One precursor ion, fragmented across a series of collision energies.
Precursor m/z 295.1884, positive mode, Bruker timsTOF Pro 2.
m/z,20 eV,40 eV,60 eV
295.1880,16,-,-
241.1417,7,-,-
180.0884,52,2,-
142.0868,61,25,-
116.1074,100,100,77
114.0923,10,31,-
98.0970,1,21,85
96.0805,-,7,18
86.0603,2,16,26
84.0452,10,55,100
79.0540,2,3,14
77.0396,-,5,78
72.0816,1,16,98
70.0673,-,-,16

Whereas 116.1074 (C6H14NO+) is the most intense fragment under gentle conditions, 84.0452 (C4H6NO+) prevails under harsh ones.
What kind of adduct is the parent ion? [M+H]+
What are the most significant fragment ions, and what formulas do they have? 180.0884 C7H10N5O+; 142.0868 C7H12NO2+; 116.1074 C6H14NO+; 114.0923 C6H12NO+; 98.0970 C6H12N+; 96.0805 C6H10N+; 86.0603 C4H8NO+; 84.0452 C4H6NO+
Give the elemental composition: C13H22N6O2
2D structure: CC1CN(C(=O)NCc2nnnn2CC2CC2)CCCO1
